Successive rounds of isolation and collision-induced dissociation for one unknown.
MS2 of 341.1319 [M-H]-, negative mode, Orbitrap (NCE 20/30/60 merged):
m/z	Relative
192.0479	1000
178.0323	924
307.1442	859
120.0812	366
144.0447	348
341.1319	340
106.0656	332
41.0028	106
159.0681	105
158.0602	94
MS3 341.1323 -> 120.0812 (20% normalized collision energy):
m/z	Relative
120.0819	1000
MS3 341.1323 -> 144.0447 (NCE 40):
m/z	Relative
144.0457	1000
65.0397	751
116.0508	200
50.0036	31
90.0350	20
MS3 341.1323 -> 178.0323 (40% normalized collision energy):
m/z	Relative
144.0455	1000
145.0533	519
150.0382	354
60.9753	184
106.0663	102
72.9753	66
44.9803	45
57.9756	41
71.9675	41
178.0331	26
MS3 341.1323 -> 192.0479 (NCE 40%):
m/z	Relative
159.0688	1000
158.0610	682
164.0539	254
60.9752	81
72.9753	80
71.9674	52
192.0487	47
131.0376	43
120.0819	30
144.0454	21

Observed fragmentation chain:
C19H21N2O2S- -(C11H11NO2S)-> C8H10N-
C19H21N2O2S- -(C10H15NOS)-> C9H6NO-
C19H21N2O2S- -(C10H13NO)-> C9H8NOS-
C19H21N2O2S- -(C9H11NO)-> C10H10NOS-
Question: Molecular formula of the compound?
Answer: C19H22N2O2S
Question: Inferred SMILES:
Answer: CCc1ccccc1NC(=O)CSCC(=O)Nc1ccc(C)cc1
